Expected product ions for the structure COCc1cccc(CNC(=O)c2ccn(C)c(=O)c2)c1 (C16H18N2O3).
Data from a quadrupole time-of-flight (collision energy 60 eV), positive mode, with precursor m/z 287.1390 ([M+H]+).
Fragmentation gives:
> 30 %	77.0399 [C6H5+], 79.0556 [C6H7+], 80.0508 [C5H6N+], 103.0550 [C8H7+], 105.0709 [C8H9+], 128.0626
5–30 %	78.0350 [C5H4N+], 91.0552 [C7H7+], 108.0453 [C6H6NO+], 109.0535 [C6H7NO+], 115.0548 [C9H7+], 127.0542, 129.0709, 141.0702, 152.0621, 153.0690
